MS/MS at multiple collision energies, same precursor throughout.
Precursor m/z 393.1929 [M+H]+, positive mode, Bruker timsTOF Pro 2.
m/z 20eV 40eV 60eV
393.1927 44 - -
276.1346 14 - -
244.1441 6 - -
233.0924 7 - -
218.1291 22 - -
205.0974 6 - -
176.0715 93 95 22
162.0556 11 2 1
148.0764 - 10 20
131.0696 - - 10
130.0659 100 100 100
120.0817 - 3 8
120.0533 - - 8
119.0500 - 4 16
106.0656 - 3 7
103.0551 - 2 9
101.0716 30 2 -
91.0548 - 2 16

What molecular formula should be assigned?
C22H24N4O3
Structure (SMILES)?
CCN(Cc1ccc2[nH]ccc2c1)C(=O)NC(C)c1ccc2c(c1)NC(=O)CO2
Any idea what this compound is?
3-ethyl-3-[(1H-indol-5-yl)methyl]-1-[1-(3-oxo-3,4-dihydro-2H-1,4-benzoxazin-6-yl)ethyl]urea
